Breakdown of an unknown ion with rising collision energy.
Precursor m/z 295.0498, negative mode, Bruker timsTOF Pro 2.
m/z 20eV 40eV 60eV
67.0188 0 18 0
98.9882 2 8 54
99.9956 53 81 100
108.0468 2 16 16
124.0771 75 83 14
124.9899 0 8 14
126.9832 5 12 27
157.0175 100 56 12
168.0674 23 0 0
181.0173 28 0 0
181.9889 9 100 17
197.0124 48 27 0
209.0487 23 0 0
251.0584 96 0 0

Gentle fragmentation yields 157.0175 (C6H6ClN2O-) as the main ion, while stronger fragmentation makes 99.9956 (C4H3ClN-) the main ion.
- Ion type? [M-H]-
- Assign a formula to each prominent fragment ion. 251.0584 C12H12ClN2O2-, 209.0487 C10H10ClN2O-, 168.0674 C8H10NO3-, 157.0175 C6H6ClN2O-, 126.9832 C5H2ClNO-, 124.9899 C5H2ClN2-, 124.0771 C7H10NO-, 108.0468 C6H6NO-
- Anyone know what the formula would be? C13H13ClN2O4
- Please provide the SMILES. Cc1oc(CN(C)C(=O)c2cc(Cl)c[nH]2)cc1C(=O)O
